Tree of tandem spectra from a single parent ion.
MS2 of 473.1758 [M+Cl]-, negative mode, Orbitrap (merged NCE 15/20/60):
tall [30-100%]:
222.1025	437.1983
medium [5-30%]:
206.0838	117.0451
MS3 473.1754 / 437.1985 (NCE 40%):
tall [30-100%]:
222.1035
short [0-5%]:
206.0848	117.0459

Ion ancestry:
C27H26ClN4O2-, minus ClH gives C27H25N4O2-
FORMULA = C27H26N4O2
SMILES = COCCn1cc(CC(=O)NC(c2ccccc2)c2nc3ccccc3[nH]2)c2ccccc21
